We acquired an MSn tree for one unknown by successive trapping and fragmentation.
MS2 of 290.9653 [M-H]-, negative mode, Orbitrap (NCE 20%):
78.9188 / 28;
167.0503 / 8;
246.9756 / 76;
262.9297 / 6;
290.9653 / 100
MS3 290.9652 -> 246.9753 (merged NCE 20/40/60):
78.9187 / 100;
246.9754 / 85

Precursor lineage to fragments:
C13H8BrO3- -(CO2)-> C12H8BrO-
Q: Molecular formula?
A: C13H9BrO3
Q: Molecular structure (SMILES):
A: O=C(O)c1cc(-c2ccccc2)cc(Br)c1O
Q: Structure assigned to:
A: 3-Bromo-5-phenylsalicylic acid
